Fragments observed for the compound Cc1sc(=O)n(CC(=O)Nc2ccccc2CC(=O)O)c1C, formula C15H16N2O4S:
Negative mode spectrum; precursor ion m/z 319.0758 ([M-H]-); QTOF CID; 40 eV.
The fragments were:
peak_mz | 82.030 | 85.011 | 106.029 | 106.066 | 108.046 | 114.039 | 128.018 | 129.058 | 130.066 | 140.018 | 142.033 | 168.012
norm. int. | 28 | 171 | 46 | 166 | 491 | 62 | 999 | 32 | 182 | 318 | 38 | 73
CCS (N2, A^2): 243.8
